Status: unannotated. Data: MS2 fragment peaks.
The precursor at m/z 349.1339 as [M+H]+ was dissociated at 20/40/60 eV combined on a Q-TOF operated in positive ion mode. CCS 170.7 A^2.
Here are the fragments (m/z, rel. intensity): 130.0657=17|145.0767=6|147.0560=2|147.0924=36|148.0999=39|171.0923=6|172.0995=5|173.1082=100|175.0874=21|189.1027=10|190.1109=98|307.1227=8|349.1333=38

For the [M+H]+ case the neutral comes to 349.1339 - 1.0073 = 348.1266 Da.
Accurate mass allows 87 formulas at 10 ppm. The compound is C16H20N4O3S (+2.9 ppm, 9 rings plus double bonds).
Fragment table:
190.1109 C11H14N2O+, loss of C5H7N2O2S
175.0874 C10H11N2O+, loss of C6H10N2O2S
173.1082 C11H13N2+, loss of C5H8N2O3S
148.0999 C9H12N2+, loss of C7H9N2O3S
147.0924 C9H11N2+, loss of C7H10N2O3S
The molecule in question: N-{1-[(1,2-dimethyl-1H-imidazol-4-yl)sulfonyl]-1,2,3,4-tetrahydroquinolin-8-yl}acetamide (C16H20N4O3S), SMILES CC(=O)Nc1cccc2c1N(S(=O)(=O)c1cn(C)c(C)n1)CCC2.
